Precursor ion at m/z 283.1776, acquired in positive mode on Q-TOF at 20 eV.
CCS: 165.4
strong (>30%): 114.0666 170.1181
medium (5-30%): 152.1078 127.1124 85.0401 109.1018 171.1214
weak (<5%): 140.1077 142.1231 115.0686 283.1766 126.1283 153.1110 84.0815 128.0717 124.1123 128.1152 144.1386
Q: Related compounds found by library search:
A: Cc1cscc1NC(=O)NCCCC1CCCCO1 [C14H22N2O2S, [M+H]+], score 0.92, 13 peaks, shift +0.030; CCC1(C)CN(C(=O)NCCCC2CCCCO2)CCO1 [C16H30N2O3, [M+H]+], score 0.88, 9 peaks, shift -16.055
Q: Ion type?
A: [M+H]+
Q: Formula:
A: C13H22N4O3
Q: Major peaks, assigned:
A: 170.1181 C9H16NO2+; 152.1078 C9H14NO+; 127.1124 C8H15O+; 114.0666 C4H8N3O+; 85.0401 C3H5N2O+
Q: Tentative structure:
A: Cc1noc(CNC(=O)NCCCC2CCCCO2)n1
